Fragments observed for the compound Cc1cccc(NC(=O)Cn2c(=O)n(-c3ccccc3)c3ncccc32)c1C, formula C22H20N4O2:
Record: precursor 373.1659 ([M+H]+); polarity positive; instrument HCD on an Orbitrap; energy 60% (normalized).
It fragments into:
<pre>
• 78.0336;23%
• 96.0442;9%
• 105.0445;5%
• 196.0870;28%
• 197.0710;6%
• 208.0871;9%
• 212.0822;19%
• 224.0822;100%
</pre>
